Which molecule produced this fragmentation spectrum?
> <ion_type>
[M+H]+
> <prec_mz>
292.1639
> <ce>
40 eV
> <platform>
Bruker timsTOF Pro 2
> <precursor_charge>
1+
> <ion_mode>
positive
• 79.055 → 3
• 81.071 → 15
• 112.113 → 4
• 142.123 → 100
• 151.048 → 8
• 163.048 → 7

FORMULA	C13H20F3N3O
SMILES	CN(Cc1nccn1CC(F)(F)F)C1CCCCC1O
NAME	2-[methyl({[1-(2,2,2-trifluoroethyl)-1H-imidazol-2-yl]methyl})amino]cyclohexan-1-ol
